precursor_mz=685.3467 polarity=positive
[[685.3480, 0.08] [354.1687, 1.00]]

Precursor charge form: [2M+Na]+. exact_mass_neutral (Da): 331.1784. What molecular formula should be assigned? C19H25NO4. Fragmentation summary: 354.1687 C19H25NNaO4+. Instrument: Bruker timsTOF Pro 2. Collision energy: stepped 20/40/60 eV. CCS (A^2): 249.8.
